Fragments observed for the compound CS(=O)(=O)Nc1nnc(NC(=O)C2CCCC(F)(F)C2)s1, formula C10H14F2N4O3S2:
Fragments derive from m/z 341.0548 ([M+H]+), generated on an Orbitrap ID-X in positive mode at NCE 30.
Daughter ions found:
ABUNDANT, >30%	116.015 121.065 195.000
LESS ABUNDANT, 5-30%	99.060 242.063 321.048 341.054
